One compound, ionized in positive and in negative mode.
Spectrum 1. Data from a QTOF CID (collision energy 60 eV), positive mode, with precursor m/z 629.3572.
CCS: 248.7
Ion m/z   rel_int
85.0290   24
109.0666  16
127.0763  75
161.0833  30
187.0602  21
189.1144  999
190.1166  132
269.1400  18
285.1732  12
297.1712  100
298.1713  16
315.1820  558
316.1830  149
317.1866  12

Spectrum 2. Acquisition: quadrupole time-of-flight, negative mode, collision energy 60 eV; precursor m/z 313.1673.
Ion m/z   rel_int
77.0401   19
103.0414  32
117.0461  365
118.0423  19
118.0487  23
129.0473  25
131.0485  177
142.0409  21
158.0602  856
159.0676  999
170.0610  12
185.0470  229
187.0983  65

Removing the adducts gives 314.1750 from 629.3572 as [2M+H]+, 314.1746 from 313.1673 as [M-H]-.
1. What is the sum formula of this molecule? C17H22N4O2
2. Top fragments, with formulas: from the [2M+H]+ precursor, 315.1820 C17H23N4O2+, 297.1712 C17H21N4O+, 189.1144 C10H13N4+, 127.0763 C7H11O2+
3. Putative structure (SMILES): CCn1cnnc1-c1cccc(NC(=O)CCC2CCCO2)c1
4. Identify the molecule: N-[3-(4-ethyl-4H-1,2,4-triazol-3-yl)phenyl]-3-(oxolan-2-yl)propanamide
